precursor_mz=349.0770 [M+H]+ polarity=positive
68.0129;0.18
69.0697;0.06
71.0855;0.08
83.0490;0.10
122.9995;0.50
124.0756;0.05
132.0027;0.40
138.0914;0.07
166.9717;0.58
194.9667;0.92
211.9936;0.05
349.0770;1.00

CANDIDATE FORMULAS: C17H17ClN2O2S (-0.6 ppm), C9H12F4N4O6 (+1.2 ppm), C15H13FN4O3S (+1.4 ppm), C14H12N4O7 (-2.5 ppm); 55 CHNOPSFCl formulas within 5 ppm
FORMULA: C17H17ClN2O2S
SMILES: Clc1c(C(=O)NN=C2CC(=O)CC(C)(C)C2)sc2ccccc12
INSTRUMENT: Orbitrap ID-X, MSn scans merged into one pseudo-MS2
COLLISION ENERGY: NCE 20/40/45/60 merged
